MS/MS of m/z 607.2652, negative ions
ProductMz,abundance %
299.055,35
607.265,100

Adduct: [M-H]-
Neutral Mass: 608.2734
Candidate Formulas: C33H40N2O9 (-1.5 ppm), C34H44N2O4S2 (-2.9 ppm), C25H49FO11S2 (+4.0 ppm); 281 CHNOPSFCl formulas within 5 ppm
Formula: C33H40N2O9
Precursor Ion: C33H39N2O9-
Class: Alkaloids and derivatives > Yohimbine alkaloids
Smiles: COC(=O)C1C2CC3c4[nH]c5cc(OC)ccc5c4CCN3CC2CC(OC(=O)c2cc(OC)c(OC)c(OC)c2)C1OC
Name: reserpine
Reported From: Rauvolfia serpentina, Rauvolfia verticillata, Alstonia constricta, Vinca minor, among others
Instrument: Orbitrap ID-X
Collision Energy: NCE 20%
